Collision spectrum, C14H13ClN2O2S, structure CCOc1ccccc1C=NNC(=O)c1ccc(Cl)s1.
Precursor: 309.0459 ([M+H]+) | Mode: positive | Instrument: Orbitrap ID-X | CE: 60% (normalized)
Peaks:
| Peak m/z | Intensity |
| --- | --- |
| 65.0382 | 0.22 |
| 72.9836 | 0.04 |
| 91.0539 | 0.08 |
| 92.0490 | 0.10 |
| 93.0330 | 0.06 |
| 95.0488 | 0.05 |
| 107.0488 | 0.11 |
| 111.0436 | 0.12 |
| 118.9713 | 0.05 |
| 120.0439 | 0.46 |
| 143.9668 | 0.05 |
| 144.9505 | 1.00 |
| 163.0498 | 0.05 |
| 170.9550 | 0.06 |
